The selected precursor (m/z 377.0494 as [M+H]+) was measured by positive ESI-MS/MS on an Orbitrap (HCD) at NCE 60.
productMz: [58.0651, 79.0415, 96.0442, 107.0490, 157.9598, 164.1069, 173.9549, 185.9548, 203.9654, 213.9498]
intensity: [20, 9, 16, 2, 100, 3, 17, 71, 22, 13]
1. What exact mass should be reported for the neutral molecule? 376.0423
2. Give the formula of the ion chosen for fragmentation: C17H18BrN2O3+
3. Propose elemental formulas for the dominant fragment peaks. 185.9548 C6H5BrNO+, 173.9549 C5H5BrNO+, 157.9598 C5H5BrN+, 96.0442 C5H6NO+, 58.0651 C3H8N+
4. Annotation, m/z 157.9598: C5H5BrN+
5. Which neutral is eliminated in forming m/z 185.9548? C11H13NO2
6. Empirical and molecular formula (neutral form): C17H17BrN2O3
7. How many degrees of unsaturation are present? 10
8. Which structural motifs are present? amide, benzene ring, pyridine, aryl bromide
9. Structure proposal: CC1CN(C(=O)Cn2cc(Br)ccc2=O)Cc2ccccc2O1
